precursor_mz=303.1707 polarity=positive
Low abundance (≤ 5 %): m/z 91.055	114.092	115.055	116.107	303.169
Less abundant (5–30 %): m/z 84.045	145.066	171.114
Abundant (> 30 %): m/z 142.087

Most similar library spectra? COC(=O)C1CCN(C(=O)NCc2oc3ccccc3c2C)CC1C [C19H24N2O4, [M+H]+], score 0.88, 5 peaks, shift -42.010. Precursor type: [M+H]+. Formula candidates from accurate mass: C17H22N2O3 (+1.3 ppm), C14H26ClF3O (+3.3 ppm), C17H25ClF2 (+7.1 ppm); 21 CHNOPSFCl formulas within 10 ppm. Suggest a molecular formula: C17H22N2O3. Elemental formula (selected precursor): C17H23N2O3+. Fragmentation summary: 171.114 C8H15N2O2+; 145.066 C10H9O+; 142.087 C7H12NO2+; 115.055 C9H7+; 84.045 C4H6NO+. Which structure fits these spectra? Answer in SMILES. Cc1oc2ccccc2c1CNC(=O)N1CC(C)OC(C)C1. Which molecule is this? (2R,6S)-2,6-dimethyl-N-[(2-methyl-1-benzofuran-3-yl)methyl]morpholine-4-carboxamide. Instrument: Bruker timsTOF Pro 2. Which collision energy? stepped 20/40/60 eV. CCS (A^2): 169.0.
